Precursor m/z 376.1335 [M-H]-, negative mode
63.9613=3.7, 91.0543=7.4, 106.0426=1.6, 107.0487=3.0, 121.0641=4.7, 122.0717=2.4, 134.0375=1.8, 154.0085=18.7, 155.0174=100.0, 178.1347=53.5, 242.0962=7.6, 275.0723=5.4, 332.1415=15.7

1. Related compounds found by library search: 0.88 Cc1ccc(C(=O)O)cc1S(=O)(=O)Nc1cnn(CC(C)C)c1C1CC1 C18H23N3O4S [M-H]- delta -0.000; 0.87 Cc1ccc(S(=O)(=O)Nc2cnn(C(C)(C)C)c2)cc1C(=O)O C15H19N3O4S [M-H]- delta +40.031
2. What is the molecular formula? C18H23N3O4S
3. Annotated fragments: 178.1347 C10H16N3-, 155.0174 C7H7O2S-, 154.0085 C5H4N3OS-
4. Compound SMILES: C1CC1c1c(NS(=O)(=O)c2ccc(C)c(C(=O)O)c2)cnn1CC(C)C
5. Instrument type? Bruker timsTOF Pro 2
6. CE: 40 eV
7. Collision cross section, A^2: 193.0
